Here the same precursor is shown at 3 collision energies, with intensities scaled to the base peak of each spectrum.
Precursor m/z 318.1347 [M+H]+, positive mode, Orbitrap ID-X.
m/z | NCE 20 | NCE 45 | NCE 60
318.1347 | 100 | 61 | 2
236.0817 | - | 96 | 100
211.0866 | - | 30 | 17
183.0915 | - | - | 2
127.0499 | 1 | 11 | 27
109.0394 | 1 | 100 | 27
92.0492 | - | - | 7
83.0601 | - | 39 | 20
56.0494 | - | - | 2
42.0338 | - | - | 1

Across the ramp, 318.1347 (C18H16N5O+) is the base peak at the low end and 236.0817 (C14H10N3O+) at the high end.
formula	C18H15N5O
smiles	c12ccccc1[nH]c(-c1ccc(NC(=O)c3ccn(C)n3)cc1)n2
